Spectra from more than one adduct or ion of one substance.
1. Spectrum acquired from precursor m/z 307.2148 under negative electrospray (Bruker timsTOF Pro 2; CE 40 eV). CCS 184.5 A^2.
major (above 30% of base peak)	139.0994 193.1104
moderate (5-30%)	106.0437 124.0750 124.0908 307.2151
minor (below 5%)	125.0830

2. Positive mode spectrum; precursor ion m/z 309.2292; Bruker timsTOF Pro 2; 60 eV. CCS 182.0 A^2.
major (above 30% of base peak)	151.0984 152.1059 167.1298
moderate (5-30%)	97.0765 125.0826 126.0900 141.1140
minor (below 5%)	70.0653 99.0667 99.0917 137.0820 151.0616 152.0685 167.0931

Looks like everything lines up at 308.2221 from 307.2148 as [M-H]-; 308.2219 from 309.2292 as [M+H]+ neutral.
formula	C16H28N4O2
fragments	from the [M+H]+ precursor, 167.1298 C8H15N4+, 152.1059 C9H14NO+, 151.0984 C7H11N4+, 141.1140 C6H13N4+, 125.0826 C5H9N4+
smiles	CC(OC1CCCCCC1)C(=O)Nc1nc(C(C)C)nn1C
